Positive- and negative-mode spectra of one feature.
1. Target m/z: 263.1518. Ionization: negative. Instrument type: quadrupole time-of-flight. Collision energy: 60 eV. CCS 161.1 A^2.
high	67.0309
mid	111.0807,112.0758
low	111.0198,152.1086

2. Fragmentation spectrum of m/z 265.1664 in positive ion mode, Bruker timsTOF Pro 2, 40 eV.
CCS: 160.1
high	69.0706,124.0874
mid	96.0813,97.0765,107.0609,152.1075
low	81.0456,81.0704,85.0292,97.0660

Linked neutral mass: 264.1591 from 263.1518 as [M-H]-, 264.1591 from 265.1664 as [M+H]+
Formula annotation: C13H20N4O2
Annotate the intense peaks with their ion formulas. from the [M-H]- precursor, 112.0758 C6H10NO-, 67.0309 C3H3N2-
Tentative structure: n1cccn1CC(C)(NC(=O)C1CCCC1)C(N)=O
